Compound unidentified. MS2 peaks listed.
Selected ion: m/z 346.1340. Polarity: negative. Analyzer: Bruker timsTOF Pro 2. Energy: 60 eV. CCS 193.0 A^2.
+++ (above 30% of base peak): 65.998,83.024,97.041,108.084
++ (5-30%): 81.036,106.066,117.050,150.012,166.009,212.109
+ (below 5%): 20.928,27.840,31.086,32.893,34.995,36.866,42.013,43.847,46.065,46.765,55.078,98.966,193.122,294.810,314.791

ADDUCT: [M-H]-
NEUTRAL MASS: 347.1401
FORMULA: C18H22ClN3O2
SMILES: C1CCCCC1C(NC(=O)Cc1nnc(C)o1)c1cccc(Cl)c1
NAME: N-[(3-chlorophenyl)(cyclohexyl)methyl]-2-(5-methyl-1,3,4-oxadiazol-2-yl)acetamide
